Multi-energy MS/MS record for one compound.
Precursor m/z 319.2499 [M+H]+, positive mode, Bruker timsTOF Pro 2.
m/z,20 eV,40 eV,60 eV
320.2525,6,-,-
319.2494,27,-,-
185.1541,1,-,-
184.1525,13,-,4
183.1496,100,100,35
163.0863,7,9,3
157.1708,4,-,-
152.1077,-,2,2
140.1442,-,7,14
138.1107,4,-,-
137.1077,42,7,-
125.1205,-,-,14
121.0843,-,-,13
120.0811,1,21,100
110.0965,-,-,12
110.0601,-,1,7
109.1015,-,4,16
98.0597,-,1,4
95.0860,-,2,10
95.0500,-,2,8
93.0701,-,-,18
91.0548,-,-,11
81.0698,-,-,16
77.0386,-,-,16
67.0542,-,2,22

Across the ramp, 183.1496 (C10H19N2O+) is the base peak at the low end and 120.0811 (C8H10N+) at the high end.
Q: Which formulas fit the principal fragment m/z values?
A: 183.1496 C10H19N2O+, 140.1442 C9H18N+, 137.1077 C8H13N2+, 125.1205 C8H15N+, 120.0811 C8H10N+, 110.0965 C7H12N+, 109.1015 C8H13+, 93.0701 C7H9+
Q: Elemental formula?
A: C18H30N4O
Q: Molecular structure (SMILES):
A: Cc1ccc(CNC(=O)NCC2N(C)CCCC2(C)C)nc1C
Q: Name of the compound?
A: 1-[(5,6-dimethylpyridin-2-yl)methyl]-3-[(1,3,3-trimethylpiperidin-2-yl)methyl]urea
